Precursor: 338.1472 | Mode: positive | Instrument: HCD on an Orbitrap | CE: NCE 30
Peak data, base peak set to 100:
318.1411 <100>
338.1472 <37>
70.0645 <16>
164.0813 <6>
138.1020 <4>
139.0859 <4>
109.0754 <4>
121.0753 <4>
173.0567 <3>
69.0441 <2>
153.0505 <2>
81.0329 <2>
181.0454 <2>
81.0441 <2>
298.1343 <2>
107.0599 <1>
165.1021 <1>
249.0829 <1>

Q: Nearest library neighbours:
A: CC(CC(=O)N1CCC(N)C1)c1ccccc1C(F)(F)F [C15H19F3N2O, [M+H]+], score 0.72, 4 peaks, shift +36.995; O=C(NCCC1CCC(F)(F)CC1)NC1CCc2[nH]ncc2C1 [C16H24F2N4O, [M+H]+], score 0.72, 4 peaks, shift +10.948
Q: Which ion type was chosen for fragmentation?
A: [M+H]+
Q: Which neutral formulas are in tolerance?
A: C17H18F3N3O (-0.8 ppm), C13H24ClN3O5 (-1.6 ppm), C10H15F4N9 (+3.8 ppm), C14H28ClN3S2 (-4.1 ppm); 21 CHNOPSFCl formulas within 5 ppm
Q: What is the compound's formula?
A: C17H18F3N3O
Q: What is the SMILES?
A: O=C(CCc1ccc(C(F)(F)F)cc1)N1CC(Cn2ccnc2)C1
